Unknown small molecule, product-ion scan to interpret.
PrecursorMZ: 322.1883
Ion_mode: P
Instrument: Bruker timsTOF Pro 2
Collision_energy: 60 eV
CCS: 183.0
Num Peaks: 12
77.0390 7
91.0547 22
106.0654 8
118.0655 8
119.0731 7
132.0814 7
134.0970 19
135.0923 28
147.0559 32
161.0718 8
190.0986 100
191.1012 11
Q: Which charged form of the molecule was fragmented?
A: [M+H]+
Q: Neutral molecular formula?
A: C15H23N5O3
Q: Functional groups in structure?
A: amide; tertiary amine; piperidine; morpholine; pyrazole
Q: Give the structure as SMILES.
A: NC(=O)c1cc(C2CCCN(CC(=O)N3CCOCC3)C2)n[nH]1
Q: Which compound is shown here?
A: 3-{1-[2-(morpholin-4-yl)-2-oxoethyl]piperidin-3-yl}-1H-pyrazole-5-carboxamide
